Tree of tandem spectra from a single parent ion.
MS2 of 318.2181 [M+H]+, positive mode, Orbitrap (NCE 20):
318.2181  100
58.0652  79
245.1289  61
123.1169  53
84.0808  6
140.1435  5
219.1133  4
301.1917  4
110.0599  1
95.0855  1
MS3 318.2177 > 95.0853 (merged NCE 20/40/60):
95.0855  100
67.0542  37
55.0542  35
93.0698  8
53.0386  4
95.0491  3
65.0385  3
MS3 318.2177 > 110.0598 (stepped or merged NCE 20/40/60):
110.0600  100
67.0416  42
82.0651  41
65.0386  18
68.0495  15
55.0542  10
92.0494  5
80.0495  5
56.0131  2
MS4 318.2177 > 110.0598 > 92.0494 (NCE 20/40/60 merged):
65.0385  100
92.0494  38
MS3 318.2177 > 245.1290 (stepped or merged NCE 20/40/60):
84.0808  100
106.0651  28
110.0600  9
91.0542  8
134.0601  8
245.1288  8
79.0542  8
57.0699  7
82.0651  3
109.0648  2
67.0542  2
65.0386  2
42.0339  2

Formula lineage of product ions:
C18H28N3O2+ -(C11H17N3O2)-> C7H11+
C18H28N3O2+ -(C12H20N2O)-> C6H8NO+ -(H2O)-> C6H6N+
C18H28N3O2+ -(C4H11N)-> C14H17N2O2+
- Determine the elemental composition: C18H27N3O2
- Compound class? Amino acids, peptides, and analogues
- Structure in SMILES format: Cc1ccc(NC(=O)C(=O)NC2CC(C)(C)NC(C)(C)C2)cc1
